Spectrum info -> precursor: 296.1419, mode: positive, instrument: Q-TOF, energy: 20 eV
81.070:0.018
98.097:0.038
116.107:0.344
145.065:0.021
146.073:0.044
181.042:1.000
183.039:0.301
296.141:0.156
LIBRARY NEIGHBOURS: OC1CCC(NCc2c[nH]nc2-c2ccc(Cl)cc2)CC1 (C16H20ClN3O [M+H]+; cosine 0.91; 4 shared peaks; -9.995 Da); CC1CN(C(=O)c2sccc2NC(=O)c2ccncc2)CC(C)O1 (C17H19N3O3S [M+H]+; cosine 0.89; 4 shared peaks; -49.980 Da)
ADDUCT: [M+H]+
NEUTRAL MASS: 295.1339
FORMULA: C16H22ClNO2
SMILES: OC1CCC(NC2CCCOc3c(Cl)cccc32)CC1
